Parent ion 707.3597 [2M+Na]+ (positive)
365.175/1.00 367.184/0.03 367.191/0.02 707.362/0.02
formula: C19H23FN4O
instrument: Bruker timsTOF Pro 2
collision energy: 20/40/60 eV combined
ccs: 270.5
